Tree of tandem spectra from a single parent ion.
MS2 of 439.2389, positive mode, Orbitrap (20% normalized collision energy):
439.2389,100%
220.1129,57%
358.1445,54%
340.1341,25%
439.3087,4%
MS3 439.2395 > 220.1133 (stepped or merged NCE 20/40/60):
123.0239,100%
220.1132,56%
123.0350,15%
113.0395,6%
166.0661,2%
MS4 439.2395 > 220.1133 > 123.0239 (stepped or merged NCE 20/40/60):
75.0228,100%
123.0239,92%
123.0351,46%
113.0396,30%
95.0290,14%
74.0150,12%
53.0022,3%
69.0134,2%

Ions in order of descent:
C26H32FN2O3+ -(C13H17NO2)-> C13H15FNO+ -(C6H11N)-> C7H4FO+
{"adduct": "[M+H]+", "formula": "C26H31FN2O3", "smiles": "CC1CCN(C(=O)c2ccc(OCC3CCCN(C(=O)c4ccccc4F)C3)cc2)CC1", "name": "1-(2-FLUOROBENZOYL)-3-{[4-(4-METHYLPIPERIDINE-1-CARBONYL)PHENOXY]METHYL}PIPERIDINE"}
